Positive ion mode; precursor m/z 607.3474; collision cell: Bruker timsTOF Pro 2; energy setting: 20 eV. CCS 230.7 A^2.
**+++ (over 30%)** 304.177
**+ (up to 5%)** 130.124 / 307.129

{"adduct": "[2M+H]+", "formula": "C15H21N5O2", "precursor_ion": "C30H43N10O4+", "groups": "alcohol; urea; pyridine; pyrrolidine", "smiles": "CC(C)(O)C1CCCN1C(=O)NCc1nnc2ccccn12"}
